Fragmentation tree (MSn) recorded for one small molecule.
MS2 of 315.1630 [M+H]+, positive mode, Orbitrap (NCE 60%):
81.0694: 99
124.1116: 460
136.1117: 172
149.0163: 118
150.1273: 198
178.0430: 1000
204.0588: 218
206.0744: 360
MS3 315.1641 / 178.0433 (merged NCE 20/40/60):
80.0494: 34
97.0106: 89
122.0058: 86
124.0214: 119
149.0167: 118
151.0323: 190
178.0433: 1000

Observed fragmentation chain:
C17H23N4S+, minus C9H15N gives C8H8N3S+
Formula: C17H22N4S
Smiles: Cc1csc2c(N3CC(N4CC5CCCC5C4)C3)ncnc12
Name: 1-{7-methylthieno[3,2-d]pyrimidin-4-yl}-3-{octahydrocyclopenta[c]pyrrol-2-yl}azetidine
